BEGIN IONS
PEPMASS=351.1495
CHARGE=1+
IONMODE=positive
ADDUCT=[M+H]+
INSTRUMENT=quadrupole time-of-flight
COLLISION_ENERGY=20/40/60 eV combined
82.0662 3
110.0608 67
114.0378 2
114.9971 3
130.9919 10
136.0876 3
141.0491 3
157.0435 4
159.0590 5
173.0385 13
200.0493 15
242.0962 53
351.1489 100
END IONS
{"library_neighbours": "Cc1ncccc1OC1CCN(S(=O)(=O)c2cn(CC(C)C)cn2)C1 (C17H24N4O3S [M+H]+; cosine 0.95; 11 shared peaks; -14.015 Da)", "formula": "C16H22N4O3S", "fragments": "242.0962 C10H16N3O2S+, 157.0435 C6H9N2OS+, 130.9919 C3H3N2O2S+, 114.9971 C3H3N2OS+, 110.0608 C6H8NO+", "name": "2-methyl-3-[(1-{[1-(propan-2-yl)-1H-imidazol-4-yl]sulfonyl}pyrrolidin-3-yl)oxy]pyridine", "smiles": "Cc1ncccc1OC1CCN(S(=O)(=O)c2cn(C(C)C)cn2)C1"}
